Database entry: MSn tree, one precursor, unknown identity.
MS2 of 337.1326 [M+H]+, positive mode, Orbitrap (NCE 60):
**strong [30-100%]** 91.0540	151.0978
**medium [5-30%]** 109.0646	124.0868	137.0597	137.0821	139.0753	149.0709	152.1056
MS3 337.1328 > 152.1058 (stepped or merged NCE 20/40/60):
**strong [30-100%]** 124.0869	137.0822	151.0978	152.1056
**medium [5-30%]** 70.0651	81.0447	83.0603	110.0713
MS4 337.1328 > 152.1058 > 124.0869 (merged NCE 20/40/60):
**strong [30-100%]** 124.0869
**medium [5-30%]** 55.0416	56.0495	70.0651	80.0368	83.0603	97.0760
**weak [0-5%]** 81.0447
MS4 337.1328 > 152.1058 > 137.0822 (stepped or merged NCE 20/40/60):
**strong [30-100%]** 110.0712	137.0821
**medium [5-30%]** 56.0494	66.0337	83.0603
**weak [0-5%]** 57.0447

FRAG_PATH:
C15H21N4O3S+ -(C8H9O3S)-> C7H12N4+ -(CH2N)-> C6H10N3+
C15H21N4O3S+ -(C8H9O3S)-> C7H12N4+ -(CH3)-> C6H9N4+
Formula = C15H20N4O3S
Smiles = COc1ccc(S(=O)(=O)NCc2nccc(N(C)C)n2)cc1C
